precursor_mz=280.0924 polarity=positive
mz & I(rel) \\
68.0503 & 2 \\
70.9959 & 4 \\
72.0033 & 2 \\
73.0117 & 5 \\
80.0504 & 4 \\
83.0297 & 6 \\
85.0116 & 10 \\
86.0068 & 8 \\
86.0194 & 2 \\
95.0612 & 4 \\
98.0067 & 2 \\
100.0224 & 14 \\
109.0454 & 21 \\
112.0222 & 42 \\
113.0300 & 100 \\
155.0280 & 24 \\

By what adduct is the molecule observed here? [M+H]+. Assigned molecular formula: C13H14FN3OS. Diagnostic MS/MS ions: 109.0454 = fluorobenzyl. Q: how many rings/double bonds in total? 8. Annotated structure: Cc1ncsc1CNC(=O)NCc1ccc(F)cc1. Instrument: Bruker timsTOF Pro 2. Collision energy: 60 eV.
